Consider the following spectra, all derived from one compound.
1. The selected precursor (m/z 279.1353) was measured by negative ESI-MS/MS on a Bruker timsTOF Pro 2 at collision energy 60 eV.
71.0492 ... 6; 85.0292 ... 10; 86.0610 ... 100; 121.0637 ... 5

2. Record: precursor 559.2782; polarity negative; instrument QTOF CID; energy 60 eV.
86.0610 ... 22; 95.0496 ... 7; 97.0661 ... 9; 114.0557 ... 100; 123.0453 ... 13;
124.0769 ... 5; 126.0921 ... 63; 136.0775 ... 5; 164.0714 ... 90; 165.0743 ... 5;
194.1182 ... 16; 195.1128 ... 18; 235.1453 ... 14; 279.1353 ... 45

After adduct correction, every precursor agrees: 280.1426 from 279.1353 as [M-H]-; 280.1427 from 559.2782 as [2M-H]-.
Q: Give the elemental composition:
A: C14H20N2O4
Q: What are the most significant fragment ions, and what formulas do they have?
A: from the [M-H]- precursor, 86.0610 C4H8NO-; 85.0292 C4H5O2-; 71.0492 C4H7O-
Q: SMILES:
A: Cc1noc(C)c1CC(C)C(=O)N(CC(=O)O)C1CC1
